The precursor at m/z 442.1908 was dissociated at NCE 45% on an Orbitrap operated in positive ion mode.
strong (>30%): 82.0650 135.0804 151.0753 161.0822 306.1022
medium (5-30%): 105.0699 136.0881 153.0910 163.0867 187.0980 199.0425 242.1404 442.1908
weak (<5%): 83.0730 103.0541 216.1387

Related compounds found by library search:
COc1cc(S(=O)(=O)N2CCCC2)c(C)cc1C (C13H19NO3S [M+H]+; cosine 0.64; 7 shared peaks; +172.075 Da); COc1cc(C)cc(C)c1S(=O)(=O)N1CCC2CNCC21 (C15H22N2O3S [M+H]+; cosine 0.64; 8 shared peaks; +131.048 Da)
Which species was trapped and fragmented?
[M+H]+
From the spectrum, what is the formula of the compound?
C22H27N5O3S
Formula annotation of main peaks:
306.1022 C13H16N5O2S+; 161.0822 C8H9N4+; 135.0804 C9H11O+
SMILES:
COc1cc(C)c(S(=O)(=O)N2CCC(c3nnc4ccc(C5CC5)nn34)CC2)cc1C
